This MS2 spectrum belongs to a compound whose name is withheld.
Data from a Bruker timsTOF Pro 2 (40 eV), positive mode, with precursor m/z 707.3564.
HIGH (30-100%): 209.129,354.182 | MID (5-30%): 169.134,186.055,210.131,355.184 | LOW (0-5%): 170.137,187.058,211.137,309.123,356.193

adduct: [2M+H]+
neutral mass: 353.1739
precursor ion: C40H47N6O6+
fragments: 354.182 C20H24N3O3+, 209.129 C11H17N2O2+, 186.055 C11H8NO2+, 169.134 C9H17N2O+
formula: C20H23N3O3
rdbe: 11
groups: amide, tertiary amine, benzene ring, pyridine, furan
smiles: C(c1ccco1)N(CCN(C)C)C(=O)Cn1ccc(=O)c2ccccc21
name: N-[2-(dimethylamino)ethyl]-N-[(furan-2-yl)methyl]-2-(4-oxo-1,4-dihydroquinolin-1-yl)acetamide
